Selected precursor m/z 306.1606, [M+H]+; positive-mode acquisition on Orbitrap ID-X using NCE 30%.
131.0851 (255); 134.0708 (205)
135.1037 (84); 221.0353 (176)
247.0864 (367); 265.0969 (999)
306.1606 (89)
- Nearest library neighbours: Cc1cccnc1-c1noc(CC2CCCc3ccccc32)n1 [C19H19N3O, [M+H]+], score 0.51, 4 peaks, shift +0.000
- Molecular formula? C19H19N3O
- Ion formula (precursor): C19H20N3O+
- Groups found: amide, benzene ring, pyrazole
- Structure, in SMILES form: CCN(C)C(=O)c1cc(-c2ccccc2)n(-c2ccccc2)n1
